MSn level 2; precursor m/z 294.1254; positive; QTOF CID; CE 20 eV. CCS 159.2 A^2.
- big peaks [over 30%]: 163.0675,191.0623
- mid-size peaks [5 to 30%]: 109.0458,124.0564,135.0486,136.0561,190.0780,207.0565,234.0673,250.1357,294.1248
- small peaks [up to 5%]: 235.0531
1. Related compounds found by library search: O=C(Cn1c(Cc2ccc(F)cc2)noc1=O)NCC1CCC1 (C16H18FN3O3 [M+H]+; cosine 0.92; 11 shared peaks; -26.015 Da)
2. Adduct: [M+H]+
3. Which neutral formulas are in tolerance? C6H18ClF2N7O2 (+0.9 ppm), C14H16FN3O3 (+1.9 ppm), C17H15N3O2 (+5.8 ppm), C12H13F2N7 (-6.6 ppm); 27 CHNOPSFCl formulas within 10 ppm
4. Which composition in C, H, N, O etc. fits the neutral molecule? C14H16FN3O3
5. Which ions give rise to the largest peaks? 234.0673 C11H9FN3O2+; 207.0565 C10H8FN2O2+; 191.0623 C10H8FN2O+; 163.0675 C9H8FN2+; 109.0458 C7H6F+
6. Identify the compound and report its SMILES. CCCNC(=O)Cn1c(Cc2ccc(F)cc2)noc1=O
